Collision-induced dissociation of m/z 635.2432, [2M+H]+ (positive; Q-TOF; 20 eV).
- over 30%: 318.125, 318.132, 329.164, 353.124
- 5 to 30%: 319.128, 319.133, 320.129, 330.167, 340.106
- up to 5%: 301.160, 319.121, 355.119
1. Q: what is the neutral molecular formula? C16H16FN3O3
